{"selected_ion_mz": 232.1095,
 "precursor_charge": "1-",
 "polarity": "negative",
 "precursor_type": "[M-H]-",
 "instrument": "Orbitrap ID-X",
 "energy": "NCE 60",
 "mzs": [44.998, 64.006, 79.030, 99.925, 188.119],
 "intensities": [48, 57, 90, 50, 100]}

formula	C12H15N3O2
smiles	Cn1nc(C(C)(C)C)c2cc(C(=O)O)cnc21
name	3-tert-butyl-1-methyl-1H-pyrazolo[3,4-b]pyridine-5-carboxylic acid
